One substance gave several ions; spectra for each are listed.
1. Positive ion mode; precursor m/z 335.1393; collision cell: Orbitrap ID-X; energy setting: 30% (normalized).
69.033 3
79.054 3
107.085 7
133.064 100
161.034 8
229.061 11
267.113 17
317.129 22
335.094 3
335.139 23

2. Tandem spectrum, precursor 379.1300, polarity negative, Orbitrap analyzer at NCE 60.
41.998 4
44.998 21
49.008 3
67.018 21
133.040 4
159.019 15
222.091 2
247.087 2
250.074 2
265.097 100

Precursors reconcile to 334.1320 from 335.1393 as [M+H]+, 334.1318 from 379.1300 as [M+HCOO]-.
1. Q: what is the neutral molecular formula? C20H18N2O3
2. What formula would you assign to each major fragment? from the [M+H]+ precursor, 317.129 C20H17N2O2+, 267.113 C16H15N2O2+, 229.061 C12H9N2O3+, 161.034 C8H5N2O2+, 133.064 C9H9O+
3. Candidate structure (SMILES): CCc1ccc(C(=O)Nc2cccc(NC(=O)c3ccco3)c2)cc1
